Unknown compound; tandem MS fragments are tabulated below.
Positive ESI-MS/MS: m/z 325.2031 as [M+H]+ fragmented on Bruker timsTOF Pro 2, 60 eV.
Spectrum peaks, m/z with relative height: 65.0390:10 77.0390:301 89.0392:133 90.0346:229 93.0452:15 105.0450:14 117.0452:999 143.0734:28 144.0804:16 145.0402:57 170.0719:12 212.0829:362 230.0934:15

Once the [M+H]+ adduct is accounted for, M = 325.2031 - 1.0073 = 324.1958 Da.
Mass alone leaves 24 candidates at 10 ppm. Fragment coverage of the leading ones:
C16H25FN4O2 -1.0 ppm, 79%
C19H24N4O +2.5 ppm, 99%
C17H29N2O2P -2.6 ppm, 79%
C12H21FN10 +7.3 ppm, 79%
Best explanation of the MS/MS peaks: C19H24N4O (+2.5 ppm, RDBE 10).
Explained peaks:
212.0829 C12H10N3O+, loss of C7H15N
77.0390 C6H5+, loss of C13H20N4O; phenyl
Substructures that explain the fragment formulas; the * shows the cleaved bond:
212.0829 *C(=O)c1nc(C2CC2)n(-c2ccccc2)n1
77.0390 *c1ccccc1
Conclusion: 1-(5-cyclopropyl-1-phenyl-1H-1,2,4-triazole-3-carbonyl)azocane, C19H24N4O, C1CCCN(C(=O)c2nc(C3CC3)n(-c3ccccc3)n2)CCC1.
